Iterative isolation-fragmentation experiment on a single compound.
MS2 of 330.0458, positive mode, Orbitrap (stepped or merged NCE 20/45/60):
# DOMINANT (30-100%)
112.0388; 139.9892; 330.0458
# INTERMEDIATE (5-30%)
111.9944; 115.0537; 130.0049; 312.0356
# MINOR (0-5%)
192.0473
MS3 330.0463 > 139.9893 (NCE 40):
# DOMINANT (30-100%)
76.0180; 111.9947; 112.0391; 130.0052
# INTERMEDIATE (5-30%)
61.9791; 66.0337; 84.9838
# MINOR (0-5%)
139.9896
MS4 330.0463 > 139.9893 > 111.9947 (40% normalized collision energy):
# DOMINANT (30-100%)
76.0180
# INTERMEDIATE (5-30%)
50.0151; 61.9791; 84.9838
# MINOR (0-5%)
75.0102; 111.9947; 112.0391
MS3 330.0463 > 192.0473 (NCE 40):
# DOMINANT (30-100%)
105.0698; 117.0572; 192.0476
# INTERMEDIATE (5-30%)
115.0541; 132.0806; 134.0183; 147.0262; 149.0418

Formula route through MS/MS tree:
C16H13ClN3OS+ -(C10H10N2S)-> C6H3ClNO+ -(CO)-> C5H3ClN+
Adduct	[M+H]+
Formula	C16H12ClN3OS
Smiles	Cc1sc(NC(=O)c2cccnc2Cl)nc1-c1ccccc1
